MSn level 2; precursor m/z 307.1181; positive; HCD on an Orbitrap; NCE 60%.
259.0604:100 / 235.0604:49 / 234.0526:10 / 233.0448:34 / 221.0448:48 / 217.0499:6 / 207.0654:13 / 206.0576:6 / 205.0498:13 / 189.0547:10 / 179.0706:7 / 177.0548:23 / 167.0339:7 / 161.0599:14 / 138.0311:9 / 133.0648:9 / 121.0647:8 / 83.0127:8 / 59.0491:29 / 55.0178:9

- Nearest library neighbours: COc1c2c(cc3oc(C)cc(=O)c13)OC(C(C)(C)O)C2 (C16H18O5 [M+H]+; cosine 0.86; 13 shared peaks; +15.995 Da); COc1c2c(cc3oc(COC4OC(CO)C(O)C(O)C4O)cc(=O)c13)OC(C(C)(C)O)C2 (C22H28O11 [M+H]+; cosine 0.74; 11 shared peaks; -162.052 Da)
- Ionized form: [M+H]+
- Neutral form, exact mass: 306.1103
- Possible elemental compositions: C16H18O6 (+1.6 ppm), C14H20F2O3S (+2.3 ppm), C10H19N4O5P (+5.0 ppm); 23 CHNOPSFCl formulas within 5 ppm
- Based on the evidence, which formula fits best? C16H18O6
- Key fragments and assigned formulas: 259.0604 C14H11O5+; 235.0604 C12H11O5+; 233.0448 C12H9O5+; 221.0448 C11H9O5+; 205.0498 C11H9O4+; 177.0548 C10H9O3+; 161.0599 C10H9O2+; 59.0491 C3H7O+
- Based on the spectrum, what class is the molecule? Benzopyrans / 1-benzopyrans
- Biosynthetic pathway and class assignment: Polyketides; Chromanes; Chromones
- Which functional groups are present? alcohol, methoxy, benzene ring
- What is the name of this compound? Cimifugin
- Resolved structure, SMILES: COc1c2c(cc3oc(CO)cc(=O)c13)OC(C(C)(C)O)C2
- Family-level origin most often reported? Apiaceae
